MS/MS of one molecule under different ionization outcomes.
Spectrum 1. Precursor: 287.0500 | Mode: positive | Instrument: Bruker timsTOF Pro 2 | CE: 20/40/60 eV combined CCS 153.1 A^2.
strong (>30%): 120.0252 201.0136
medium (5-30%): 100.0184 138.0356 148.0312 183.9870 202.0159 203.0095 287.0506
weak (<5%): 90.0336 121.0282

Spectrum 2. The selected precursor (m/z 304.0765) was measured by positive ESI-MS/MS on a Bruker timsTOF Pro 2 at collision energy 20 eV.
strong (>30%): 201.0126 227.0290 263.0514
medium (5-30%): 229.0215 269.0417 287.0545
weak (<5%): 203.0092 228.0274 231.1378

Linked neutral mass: 286.0427 from 287.0500 as [M+H]+; 286.0427 from 304.0765 as [M+NH4]+
1. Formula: C11H11FN2O4S
2. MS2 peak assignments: from the [M+H]+ precursor, 201.0136 C7H6FN2O2S+; 183.9870 C7H3FNO2S+; 120.0252 C7H3FN+; 100.0184 C7H2N+
3. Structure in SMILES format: CC(CC(=O)O)NS(=O)(=O)c1cccc(F)c1C#N
4. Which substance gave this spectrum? (3R)-3-(2-cyano-3-fluorobenzenesulfonamido)butanoic acid
